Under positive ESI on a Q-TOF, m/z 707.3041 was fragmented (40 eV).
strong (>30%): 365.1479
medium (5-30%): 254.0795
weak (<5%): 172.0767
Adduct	[2M+Na]+
Formula	C19H22N2O4
Groups	carboxylic acid, amide, benzene ring
Smiles	CC(=O)N1C=Cc2ccccc2C1CC(=O)NC1(C(=O)O)CCCC1
